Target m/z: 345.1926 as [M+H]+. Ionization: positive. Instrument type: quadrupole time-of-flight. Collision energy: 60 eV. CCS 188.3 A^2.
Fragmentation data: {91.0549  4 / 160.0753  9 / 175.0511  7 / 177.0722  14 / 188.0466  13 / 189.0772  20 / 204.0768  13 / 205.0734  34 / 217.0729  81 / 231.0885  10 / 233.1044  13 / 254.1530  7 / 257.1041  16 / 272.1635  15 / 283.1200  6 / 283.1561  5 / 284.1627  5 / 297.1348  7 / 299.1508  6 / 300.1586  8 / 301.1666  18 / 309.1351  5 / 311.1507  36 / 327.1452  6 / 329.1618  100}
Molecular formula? C18H24N4O3. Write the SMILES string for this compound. N1(c2nc(N)c3cc(OC)c(OC)cc3n2)CC2CCCC2(CO)C1.
